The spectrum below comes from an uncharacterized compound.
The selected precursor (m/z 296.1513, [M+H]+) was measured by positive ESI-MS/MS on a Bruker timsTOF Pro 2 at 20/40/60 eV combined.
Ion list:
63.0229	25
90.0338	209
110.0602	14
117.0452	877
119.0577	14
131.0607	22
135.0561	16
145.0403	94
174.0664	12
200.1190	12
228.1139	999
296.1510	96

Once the [M+H]+ adduct is accounted for, M = 296.1513 - 1.0073 = 295.1440 Da.
10 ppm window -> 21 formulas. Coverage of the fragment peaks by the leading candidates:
C13H18FN5O2 -1.5 ppm, 56%
C16H17N5O +2.4 ppm, 99%
C14H22N3O2P -3.2 ppm, 56%
Fragment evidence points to C16H17N5O; deviation +2.4 ppm, 11 rings plus double bonds.
What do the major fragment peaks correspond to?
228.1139 C13H14N3O+, loss of C3H4N2
145.0403 C8H5N2O+, loss of C8H13N3
117.0452 C7H5N2+, loss of C9H13N3O
90.0338 C6H4N+, loss of C10H14N4O
With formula C16H17N5O, the structure that explains the spectrum is Cc1nc(C(=O)N2CCCC2Cn2cccn2)ccc1C#N.
